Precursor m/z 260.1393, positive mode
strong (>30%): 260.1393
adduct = [M+H]+
candidate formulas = C14H17N3O2 (-0.2 ppm), C7H17N9S (-2.9 ppm), C9H18ClN7 (+3.1 ppm), C9H20F3N3S (-3.8 ppm), C9H17F4N3O (+4.8 ppm); 8 CHNOPSFCl formulas within 5 ppm
formula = C14H17N3O2
instrument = Orbitrap ID-X
collision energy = 20% (normalized)
